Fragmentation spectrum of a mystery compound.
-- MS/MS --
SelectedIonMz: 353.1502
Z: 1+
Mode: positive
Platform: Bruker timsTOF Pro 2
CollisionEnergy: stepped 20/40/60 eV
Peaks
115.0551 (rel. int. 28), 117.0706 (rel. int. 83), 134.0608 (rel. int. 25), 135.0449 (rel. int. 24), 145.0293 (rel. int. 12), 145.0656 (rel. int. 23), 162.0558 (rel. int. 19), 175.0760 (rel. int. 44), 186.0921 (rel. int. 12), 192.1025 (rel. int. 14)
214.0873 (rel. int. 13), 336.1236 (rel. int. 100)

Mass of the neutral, [M+NH4]+ basis: 353.1502 - 18.0338 = 335.1164 Da
Formula: C15H18ClN5O2, +4.4 ppm, RDBE 9 (one of 66 candidates at 10 ppm).
Peak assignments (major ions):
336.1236 C15H19ClN5O2+, loss of ammonia from the adduct (H3N)
186.0921 C12H12NO+, loss of C3H10ClN5O
117.0706 C9H9+, loss of C6H13ClN6O2
115.0551 C9H7+, loss of C6H15ClN6O2
Identified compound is 1-[4-(3-chlorophenyl)piperazin-1-yl]-2-[4-(hydroxymethyl)-1H-1,2,3-triazol-1-yl]ethan-1-one; C15H18ClN5O2; O=C(Cn1cc(CO)nn1)N1CCN(c2cccc(Cl)c2)CC1
